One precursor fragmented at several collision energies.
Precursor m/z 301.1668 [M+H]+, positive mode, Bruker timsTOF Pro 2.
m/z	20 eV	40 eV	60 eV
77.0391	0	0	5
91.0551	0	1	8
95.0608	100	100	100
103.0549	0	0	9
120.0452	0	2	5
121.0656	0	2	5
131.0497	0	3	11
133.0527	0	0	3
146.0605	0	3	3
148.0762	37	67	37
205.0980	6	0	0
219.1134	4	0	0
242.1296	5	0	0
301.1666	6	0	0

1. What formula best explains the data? C16H20N4O2
2. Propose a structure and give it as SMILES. CN(Cc1cnn(C)c1)C(=O)C1NCCOc2ccccc21
